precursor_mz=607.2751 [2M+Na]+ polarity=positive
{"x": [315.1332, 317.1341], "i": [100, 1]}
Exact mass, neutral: 292.1423
Composition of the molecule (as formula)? C15H20N2O4
Q: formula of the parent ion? C30H40N4NaO8+
Instrument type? Bruker timsTOF Pro 2
CE: 20 eV
CCS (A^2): 243.5
